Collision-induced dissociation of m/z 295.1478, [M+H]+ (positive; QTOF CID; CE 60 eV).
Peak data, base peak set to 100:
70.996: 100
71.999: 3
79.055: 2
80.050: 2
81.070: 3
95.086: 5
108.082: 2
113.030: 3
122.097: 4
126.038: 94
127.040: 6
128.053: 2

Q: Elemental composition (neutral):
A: C15H22N2O2S
Q: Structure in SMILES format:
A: CCc1nc(CN2C(C(=O)O)CC3CCCCC32)cs1
Q: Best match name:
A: 1-[(2-ethyl-1,3-thiazol-4-yl)methyl]-octahydro-1H-indole-2-carboxylic acid
